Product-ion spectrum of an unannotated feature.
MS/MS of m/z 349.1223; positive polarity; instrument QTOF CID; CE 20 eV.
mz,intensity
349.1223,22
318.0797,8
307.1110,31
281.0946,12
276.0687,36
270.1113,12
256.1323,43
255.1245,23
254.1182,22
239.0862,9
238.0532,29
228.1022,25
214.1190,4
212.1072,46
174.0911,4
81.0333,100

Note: [M+H]+ assumed; M = 349.1223 - 1.0073 = 348.1150 Da.
91 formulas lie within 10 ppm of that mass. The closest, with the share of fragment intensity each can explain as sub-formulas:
C10H20N8O2S2 -0.1 ppm, 97%
C16H18FN4O2P -0.3 ppm, 90%
C17H18ClFN4O -0.8 ppm, 96%
C17H20N2O4S +1.9 ppm, 100%
C13H19F2N4O3P -3.6 ppm, 84%
Record: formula C17H20N2O4S; mass accuracy +1.9 ppm; RDBE 9; chosen by fragment support.
Breaking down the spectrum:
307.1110 C15H19N2O3S+, loss of ketene (C2H2O)
281.0946 C13H17N2O3S+, loss of C4H4O
276.0687 C14H14NO3S+, loss of C3H7NO
238.0532 C11H12NO3S+, loss of C6H9NO
81.0333 C5H5O+, loss of C12H16N2O3S
Bond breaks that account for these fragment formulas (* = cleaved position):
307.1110 *N1c2ccc(S(=O)(=O)N(C)Cc3ccoc3)cc2CC1C
281.0946 *CN(C)S(=O)(=O)c1ccc2c(c1)CC(C)N2C(C)=O
238.0532 *S(=O)(=O)c1ccc2c(c1)CC(C)N2C(C)=O
81.0333 *Cc1ccoc1
Hence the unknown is CC(=O)N1c2ccc(S(=O)(=O)N(C)Cc3ccoc3)cc2CC1C, corresponding to C17H20N2O4S.
